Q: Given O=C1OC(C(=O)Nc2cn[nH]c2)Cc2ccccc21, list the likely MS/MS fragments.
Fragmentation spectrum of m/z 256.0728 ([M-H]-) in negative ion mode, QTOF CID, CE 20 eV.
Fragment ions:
mz 103.056 intensity 2
mz 108.020 intensity 8
mz 134.037 intensity 7
mz 158.062 intensity 4
mz 170.073 intensity 3
mz 184.088 intensity 10
mz 212.083 intensity 100
mz 256.073 intensity 5
Ion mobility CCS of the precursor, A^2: 157.8
